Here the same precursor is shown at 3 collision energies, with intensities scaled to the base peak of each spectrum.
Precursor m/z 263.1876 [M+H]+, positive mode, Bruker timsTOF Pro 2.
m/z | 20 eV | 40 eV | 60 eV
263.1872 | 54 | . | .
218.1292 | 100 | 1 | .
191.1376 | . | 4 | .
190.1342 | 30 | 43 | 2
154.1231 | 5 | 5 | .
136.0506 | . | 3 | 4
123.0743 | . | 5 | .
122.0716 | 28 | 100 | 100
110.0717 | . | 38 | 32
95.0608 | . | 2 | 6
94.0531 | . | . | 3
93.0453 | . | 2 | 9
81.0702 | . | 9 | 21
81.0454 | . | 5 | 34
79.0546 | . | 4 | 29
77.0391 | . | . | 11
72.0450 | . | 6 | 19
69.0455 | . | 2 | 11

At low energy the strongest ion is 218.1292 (C12H16N3O+), but at high energy 122.0716 (C6H8N3+) outgrows it.
formula: C14H22N4O
name: N,N-dimethyl-1-{[(2-methylpyrimidin-4-yl)amino]methyl}cyclopentane-1-carboxamide
smiles: C1CCCC1(CNc1ccnc(C)n1)C(=O)N(C)C
